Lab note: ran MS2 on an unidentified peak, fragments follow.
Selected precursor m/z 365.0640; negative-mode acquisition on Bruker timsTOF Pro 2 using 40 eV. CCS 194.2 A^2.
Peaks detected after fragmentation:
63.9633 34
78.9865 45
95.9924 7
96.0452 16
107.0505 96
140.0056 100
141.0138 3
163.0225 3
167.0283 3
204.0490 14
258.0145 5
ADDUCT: [M-H]-
FORMULA: C16H18N2O4S2
SMILES: Cc1ccc(OCc2nc(C(=O)NC3CCS(=O)(=O)C3)cs2)cc1
NAME: N-(1,1-dioxo-1lambda6-thiolan-3-yl)-2-[(4-methylphenoxy)methyl]-1,3-thiazole-4-carboxamide
